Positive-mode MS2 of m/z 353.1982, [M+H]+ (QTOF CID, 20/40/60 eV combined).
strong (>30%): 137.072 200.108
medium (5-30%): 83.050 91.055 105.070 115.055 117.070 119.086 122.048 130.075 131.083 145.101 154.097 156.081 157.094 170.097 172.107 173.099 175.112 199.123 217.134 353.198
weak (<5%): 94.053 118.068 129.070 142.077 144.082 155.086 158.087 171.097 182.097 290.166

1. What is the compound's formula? C20H24N4O2
2. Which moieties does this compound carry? benzene ring, pyrazole
3. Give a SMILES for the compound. Cc1ccc(C2(c3noc(-c4cc(C(C)C)[nH]n4)n3)CCOCC2)cc1
